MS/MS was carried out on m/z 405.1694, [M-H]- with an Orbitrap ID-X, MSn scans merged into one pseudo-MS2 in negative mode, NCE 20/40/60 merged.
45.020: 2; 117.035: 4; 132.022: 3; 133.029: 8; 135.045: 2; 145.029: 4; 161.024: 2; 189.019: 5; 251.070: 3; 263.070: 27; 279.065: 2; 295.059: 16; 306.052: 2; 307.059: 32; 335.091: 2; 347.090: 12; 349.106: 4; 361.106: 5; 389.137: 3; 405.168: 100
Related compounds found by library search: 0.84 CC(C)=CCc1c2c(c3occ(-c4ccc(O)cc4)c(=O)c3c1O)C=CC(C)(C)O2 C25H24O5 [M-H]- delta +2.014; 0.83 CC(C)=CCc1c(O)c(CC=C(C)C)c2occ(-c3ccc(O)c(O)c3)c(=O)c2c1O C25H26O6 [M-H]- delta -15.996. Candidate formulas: C18H31FN2O3S2 (+1.6 ppm), C12H29Cl2FN8O2 (-1.9 ppm), C15H27ClF4N4O2 (+2.0 ppm), C12H27N10O2PS (-2.5 ppm), C25H26O5 (-3.3 ppm); 66 CHNOPSFCl formulas within 5 ppm. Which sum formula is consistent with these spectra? C25H26O5. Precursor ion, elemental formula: C25H25O5-. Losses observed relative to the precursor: C4H8 (butene) to 349.106. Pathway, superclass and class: Shikimates and Phenylpropanoids; Isoflavonoids. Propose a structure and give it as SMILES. CC(C)=CCc1c(O)c(CC=C(C)C)c2occ(-c3ccc(O)cc3)c(=O)c2c1O. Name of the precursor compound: 6,8-diprenylgenistein.
